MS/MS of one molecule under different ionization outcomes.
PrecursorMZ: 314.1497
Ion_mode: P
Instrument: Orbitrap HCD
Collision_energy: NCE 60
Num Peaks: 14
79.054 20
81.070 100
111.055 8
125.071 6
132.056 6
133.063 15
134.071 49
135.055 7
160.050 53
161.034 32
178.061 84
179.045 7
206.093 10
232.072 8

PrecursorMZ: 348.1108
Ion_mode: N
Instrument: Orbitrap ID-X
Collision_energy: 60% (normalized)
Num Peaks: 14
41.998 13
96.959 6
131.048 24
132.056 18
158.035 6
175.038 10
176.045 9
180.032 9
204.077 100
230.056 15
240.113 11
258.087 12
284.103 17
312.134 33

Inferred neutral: 313.1424 from 314.1497 as [M+H]+, 313.1414 from 348.1108 as [M+Cl]-
Determine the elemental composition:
C17H19N3O3
Which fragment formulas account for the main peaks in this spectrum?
from the [M+Cl]- precursor, 312.134 C17H18N3O3-, 284.103 C15H14N3O3-, 204.077 C10H10N3O2-, 132.056 C7H6N3-, 131.048 C7H5N3-
Structure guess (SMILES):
CCOC(=O)c1cnn2ccc(NC(=O)C3CC=CCC3)cc12
